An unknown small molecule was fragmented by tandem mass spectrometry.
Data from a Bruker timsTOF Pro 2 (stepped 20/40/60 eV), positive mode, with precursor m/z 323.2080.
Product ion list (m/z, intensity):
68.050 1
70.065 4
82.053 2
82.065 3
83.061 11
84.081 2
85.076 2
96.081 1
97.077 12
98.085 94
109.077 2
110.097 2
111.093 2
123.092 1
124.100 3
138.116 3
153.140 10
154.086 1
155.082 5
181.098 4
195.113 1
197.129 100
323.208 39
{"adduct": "[M+H]+", "formula": "C16H26N4O3", "smiles": "C1CN(C2CC(C)OC2=O)CCN1Cc1noc(C(C)(C)C)n1"}
